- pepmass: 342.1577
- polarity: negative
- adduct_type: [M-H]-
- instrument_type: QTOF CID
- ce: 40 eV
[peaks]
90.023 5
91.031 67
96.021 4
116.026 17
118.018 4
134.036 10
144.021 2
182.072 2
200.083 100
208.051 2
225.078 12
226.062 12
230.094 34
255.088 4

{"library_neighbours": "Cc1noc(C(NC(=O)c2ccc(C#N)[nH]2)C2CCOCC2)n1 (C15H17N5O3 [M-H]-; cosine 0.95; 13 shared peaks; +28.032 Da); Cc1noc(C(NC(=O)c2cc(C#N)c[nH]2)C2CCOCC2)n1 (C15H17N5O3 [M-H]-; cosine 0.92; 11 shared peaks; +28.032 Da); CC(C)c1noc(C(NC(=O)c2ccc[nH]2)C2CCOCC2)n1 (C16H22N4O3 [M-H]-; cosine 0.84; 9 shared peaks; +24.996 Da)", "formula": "C17H21N5O3", "smiles": "CC(C)c1noc(C(NC(=O)c2cc(C#N)c[nH]2)C2CCOCC2)n1"}
